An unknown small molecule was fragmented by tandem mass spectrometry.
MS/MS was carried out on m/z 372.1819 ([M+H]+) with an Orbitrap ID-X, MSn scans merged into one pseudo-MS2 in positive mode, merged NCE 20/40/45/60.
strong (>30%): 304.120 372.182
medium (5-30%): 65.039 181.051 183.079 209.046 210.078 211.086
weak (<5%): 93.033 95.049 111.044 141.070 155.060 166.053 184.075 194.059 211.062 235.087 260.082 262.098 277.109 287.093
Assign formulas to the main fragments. 304.120 C17H14N5O+; 210.078 C11H8N5+; 65.039 C5H5+
Which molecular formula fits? C22H21N5O
Q: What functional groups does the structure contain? benzene ring; pyrazole; pyrimidine
Predicted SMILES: Nc1ncnc2c1c(-c1ccc(Oc3ccccc3)cc1)nn2C1CCCC1
